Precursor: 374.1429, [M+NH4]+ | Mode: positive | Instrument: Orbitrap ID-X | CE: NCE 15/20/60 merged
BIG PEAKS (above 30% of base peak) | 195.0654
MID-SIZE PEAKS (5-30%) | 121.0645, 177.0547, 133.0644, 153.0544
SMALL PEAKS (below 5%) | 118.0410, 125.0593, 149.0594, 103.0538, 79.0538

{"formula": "C16H20O9", "smiles": "COc1ccc(C=CC(=O)O)c(OC2OC(CO)C(O)C(O)C2O)c1"}
